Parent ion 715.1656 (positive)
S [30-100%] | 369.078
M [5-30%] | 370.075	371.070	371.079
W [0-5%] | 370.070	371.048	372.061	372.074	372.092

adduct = [2M+Na]+
formula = C18H16ClFN2O2
instrument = Bruker timsTOF Pro 2
collision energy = 20 eV
ccs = 251.6
